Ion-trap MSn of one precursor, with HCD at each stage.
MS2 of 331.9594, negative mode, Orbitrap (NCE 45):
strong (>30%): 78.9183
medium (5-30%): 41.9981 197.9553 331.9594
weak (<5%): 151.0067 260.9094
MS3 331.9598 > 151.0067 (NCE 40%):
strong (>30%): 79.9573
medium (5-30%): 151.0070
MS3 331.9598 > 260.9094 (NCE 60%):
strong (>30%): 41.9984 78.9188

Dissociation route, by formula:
C11H11BrNO4S- -(C4H7O)-> C7H4BrNO3S-
{"adduct": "[M-H]-", "formula": "C11H12BrNO4S", "smiles": "O=C(NS(=O)(=O)C1CCOC1)c1ccc(Br)cc1"}
